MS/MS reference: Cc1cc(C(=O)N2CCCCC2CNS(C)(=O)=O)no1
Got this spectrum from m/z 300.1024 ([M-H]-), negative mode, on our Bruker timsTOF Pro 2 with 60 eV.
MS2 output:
tall (above 30% of base peak):
82.030
medium (5-30%):
63.965 78.975 78.989 93.996
short (below 5%):
149.070 149.073
CCS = 168.6
